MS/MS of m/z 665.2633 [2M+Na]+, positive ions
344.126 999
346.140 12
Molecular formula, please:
C20H19NO3
Looking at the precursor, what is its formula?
C40H38N2NaO6+
Note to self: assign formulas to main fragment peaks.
344.126 C20H19NNaO3+
Instrument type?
Bruker timsTOF Pro 2
Collision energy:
40 eV
Collision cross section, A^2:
251.5
